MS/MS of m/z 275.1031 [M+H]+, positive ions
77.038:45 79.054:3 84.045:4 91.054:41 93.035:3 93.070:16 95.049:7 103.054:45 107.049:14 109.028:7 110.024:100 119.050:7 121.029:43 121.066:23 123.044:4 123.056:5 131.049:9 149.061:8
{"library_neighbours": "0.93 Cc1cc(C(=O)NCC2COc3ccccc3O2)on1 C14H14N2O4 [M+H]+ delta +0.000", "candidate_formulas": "C9H17F3N2O2S (-1.7 ppm), C14H14N2O4 (+1.7 ppm), C11H18ClF3O2 (+3.9 ppm), C12H19O5P (-4.3 ppm), C9H15ClN6O2 (+4.8 ppm); 34 CHNOPSFCl formulas within 10 ppm", "formula": "C14H14N2O4", "fragments": "121.066 C8H9O+, 121.029 C7H5O2+, 110.024 C5H4NO2+, 107.049 C7H7O+, 103.054 C8H7+, 93.070 C7H9+, 91.054 C7H7+, 77.038 C6H5+", "smiles": "Cc1cc(C(=O)NCC2COc3ccccc3O2)no1", "instrument": "Bruker timsTOF Pro 2", "collision_energy": "40 eV", "ccs": "157.9"}
